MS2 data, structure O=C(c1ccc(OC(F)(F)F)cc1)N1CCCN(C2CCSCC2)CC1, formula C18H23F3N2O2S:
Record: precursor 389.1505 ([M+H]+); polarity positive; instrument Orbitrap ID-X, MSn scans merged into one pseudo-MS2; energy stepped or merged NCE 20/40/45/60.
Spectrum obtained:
m=389.1499 h=100 (C18H24F3N2O2S+)
m=189.0159 h=66 (C8H4F3O2+)
m=101.0419 h=27 (C5H9S+)
m=246.0737 h=27 (C11H11F3NO2+)
m=123.0352 h=23
m=75.0228 h=22 (C6H3+)
m=113.0396 h=15
m=58.9950 h=14 (C2H3S+)
m=67.0542 h=13 (C5H7+)
m=95.0290 h=6
m=156.0841 h=6 (C8H14NS+)
m=68.9945 h=4 (CF3+)
m=289.1160 h=3 (C13H16F3N2O2+)
m=92.0255 h=3 (C6H4O+)
